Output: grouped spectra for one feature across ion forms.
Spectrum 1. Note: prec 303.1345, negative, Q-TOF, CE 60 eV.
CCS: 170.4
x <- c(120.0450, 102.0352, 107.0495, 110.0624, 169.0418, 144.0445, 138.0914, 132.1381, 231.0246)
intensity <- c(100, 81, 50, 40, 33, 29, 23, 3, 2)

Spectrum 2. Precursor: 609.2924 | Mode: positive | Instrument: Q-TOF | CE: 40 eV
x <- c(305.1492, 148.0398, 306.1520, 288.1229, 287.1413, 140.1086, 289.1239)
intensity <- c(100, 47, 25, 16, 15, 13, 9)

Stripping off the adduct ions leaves 304.1418 from 303.1345 as [M-H]-, 304.1426 from 609.2924 as [2M+H]+.
Elemental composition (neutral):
C16H20N2O4
Which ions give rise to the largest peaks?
from the [M-H]- precursor, 169.0418 C10H5N2O-; 120.0450 C7H6NO-; 110.0624 C6H8NO-; 107.0495 C7H7O-; 102.0352 C7H4N-
What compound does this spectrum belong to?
3-[1-(3-carbamoylbenzoyl)piperidin-2-yl]propanoic acid
What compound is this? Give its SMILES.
NC(=O)c1cccc(C(=O)N2CCCCC2CCC(=O)O)c1
